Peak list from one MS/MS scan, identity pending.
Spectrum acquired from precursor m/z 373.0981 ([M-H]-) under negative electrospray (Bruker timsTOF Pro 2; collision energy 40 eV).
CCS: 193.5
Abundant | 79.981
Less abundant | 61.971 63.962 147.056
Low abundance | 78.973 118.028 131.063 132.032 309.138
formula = C17H18N4O4S
groups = amide; sulfonamide; benzene ring; imidazole
smiles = Cn1c(=O)n(CC(=O)Nc2ccc(CS(N)(=O)=O)cc2)c2ccccc21
name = 2-(3-methyl-2-oxo-2,3-dihydro-1H-1,3-benzodiazol-1-yl)-N-[4-(sulfamoylmethyl)phenyl]acetamide
